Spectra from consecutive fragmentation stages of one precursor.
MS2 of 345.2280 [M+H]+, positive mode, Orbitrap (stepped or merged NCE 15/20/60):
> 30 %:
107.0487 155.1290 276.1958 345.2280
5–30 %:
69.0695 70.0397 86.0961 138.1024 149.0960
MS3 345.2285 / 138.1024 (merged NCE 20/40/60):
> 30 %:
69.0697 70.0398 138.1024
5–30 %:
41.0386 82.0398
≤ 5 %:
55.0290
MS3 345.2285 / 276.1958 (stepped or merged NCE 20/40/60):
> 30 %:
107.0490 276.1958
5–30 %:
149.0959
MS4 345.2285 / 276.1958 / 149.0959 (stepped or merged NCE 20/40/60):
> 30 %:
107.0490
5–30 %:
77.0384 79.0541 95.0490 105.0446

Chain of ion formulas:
C19H29N4O2+, minus C12H17NO2 gives C7H12N3+
C19H29N4O2+, minus C2H3N3 gives C17H26NO2+, minus C7H13NO gives C10H13O+
Question: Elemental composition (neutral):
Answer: C19H28N4O2
Question: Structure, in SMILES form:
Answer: CCCOc1ccc(CCC(=O)NC(Cn2nccn2)C(C)C)cc1
